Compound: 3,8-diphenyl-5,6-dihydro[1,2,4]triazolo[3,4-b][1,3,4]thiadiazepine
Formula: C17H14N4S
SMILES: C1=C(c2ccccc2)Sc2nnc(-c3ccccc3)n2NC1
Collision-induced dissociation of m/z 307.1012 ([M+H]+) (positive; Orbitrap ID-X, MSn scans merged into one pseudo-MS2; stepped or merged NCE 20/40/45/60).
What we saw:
Less abundant (5–30 %): 51.0229, 63.0228, 77.0384 [C6H5+], 89.0384, 91.0541, 95.0490, 103.0541 [C8H7+], 161.0167 [C8H5N2S+], 177.0355 [C8H7N3S+]
Abundant (> 30 %): 104.0493, 115.0541 [C9H7+], 130.0649 [C9H8N+], 162.0371 [C9H8NS+], 178.0433 [C8H8N3S+], 216.0465 [C10H8N4S+], 307.1012 [C17H15N4S+]
